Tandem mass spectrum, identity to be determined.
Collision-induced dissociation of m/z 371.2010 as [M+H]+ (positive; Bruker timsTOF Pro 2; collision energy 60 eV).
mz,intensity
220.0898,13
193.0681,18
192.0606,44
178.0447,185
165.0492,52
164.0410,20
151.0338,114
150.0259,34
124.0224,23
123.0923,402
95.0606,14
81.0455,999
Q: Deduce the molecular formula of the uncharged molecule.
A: C19H26N6S
Q: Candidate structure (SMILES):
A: C1CN(Cc2cnn(CCC)c2)CCCN1c1ncnc2scc(C)c12
